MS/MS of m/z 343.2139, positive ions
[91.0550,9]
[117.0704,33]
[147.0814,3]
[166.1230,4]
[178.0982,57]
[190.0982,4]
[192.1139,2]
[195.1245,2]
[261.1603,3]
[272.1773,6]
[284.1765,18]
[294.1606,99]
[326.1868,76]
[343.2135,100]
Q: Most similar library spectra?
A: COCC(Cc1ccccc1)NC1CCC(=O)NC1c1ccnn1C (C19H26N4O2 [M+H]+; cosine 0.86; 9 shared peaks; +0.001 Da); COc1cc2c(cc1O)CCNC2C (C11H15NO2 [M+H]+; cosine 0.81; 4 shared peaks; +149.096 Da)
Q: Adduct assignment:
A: [M+H]+
Q: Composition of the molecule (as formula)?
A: C19H26N4O2
Q: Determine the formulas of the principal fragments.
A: 326.1868 C19H24N3O2+; 294.1606 C18H20N3O+; 284.1765 C17H22N3O+; 178.0982 C9H12N3O+; 117.0704 C9H9+
Q: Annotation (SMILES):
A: COCC(Cc1ccccc1)NC1CCC(=O)NC1c1cnn(C)c1
Q: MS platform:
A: Bruker timsTOF Pro 2
Q: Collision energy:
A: 20 eV
Q: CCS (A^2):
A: 181.2
